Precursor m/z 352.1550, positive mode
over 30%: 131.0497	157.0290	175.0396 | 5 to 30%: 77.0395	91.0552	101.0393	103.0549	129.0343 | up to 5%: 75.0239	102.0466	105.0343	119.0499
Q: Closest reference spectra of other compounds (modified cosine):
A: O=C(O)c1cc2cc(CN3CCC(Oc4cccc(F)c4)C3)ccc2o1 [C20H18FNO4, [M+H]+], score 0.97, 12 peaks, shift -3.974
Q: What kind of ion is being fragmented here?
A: [M+H]+
Q: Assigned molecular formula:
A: C21H21NO4
Q: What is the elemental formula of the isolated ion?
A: C21H22NO4+
Q: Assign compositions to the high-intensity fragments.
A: 175.0396 C10H7O3+, 157.0290 C10H5O2+, 131.0497 C9H7O+, 103.0549 C8H7+, 77.0395 C6H5+
Q: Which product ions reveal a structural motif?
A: 91.0552 = benzyl/tropylium; 77.0395 = phenyl
Q: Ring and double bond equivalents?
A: 12
Q: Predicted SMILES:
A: N1(Cc2ccc3oc(C(=O)O)cc3c2)CC(c2ccccc2)OCC1C
Q: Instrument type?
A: Bruker timsTOF Pro 2
Q: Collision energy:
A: 60 eV
Q: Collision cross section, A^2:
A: 190.2
